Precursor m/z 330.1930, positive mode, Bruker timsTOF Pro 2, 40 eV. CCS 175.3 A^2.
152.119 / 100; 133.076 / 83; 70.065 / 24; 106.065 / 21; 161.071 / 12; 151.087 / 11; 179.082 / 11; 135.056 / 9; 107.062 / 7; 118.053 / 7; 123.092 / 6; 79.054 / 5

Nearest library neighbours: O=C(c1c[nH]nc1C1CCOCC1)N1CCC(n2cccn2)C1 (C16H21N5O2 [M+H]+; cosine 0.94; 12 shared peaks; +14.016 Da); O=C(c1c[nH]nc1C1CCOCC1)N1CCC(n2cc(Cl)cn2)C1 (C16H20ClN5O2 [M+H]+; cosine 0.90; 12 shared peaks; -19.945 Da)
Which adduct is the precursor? [M+H]+
Q: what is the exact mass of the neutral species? 329.1852
Which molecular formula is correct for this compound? C17H23N5O2
Double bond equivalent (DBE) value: 9
Which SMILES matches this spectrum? C(=O)(c1c[nH]nc1C1CCOCC1)N1CCC(n2cc(C)cn2)C1
Which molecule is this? 4-methyl-1-{1-[3-(oxan-4-yl)-1H-pyrazole-4-carbonyl]pyrrolidin-3-yl}-1H-pyrazole
